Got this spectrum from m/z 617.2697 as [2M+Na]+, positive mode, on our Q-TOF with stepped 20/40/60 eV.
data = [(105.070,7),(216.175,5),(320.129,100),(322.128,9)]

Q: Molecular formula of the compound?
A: C15H23NO3S
Q: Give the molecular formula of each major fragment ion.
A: 320.129 C15H23NNaO3S+; 105.070 C8H9+
Q: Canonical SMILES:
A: Cc1ccccc1CS(=O)(=O)NCC1(O)CCCCC1
Q: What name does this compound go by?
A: N-[(1-hydroxycyclohexyl)methyl]-1-(2-methylphenyl)methanesulfonamide
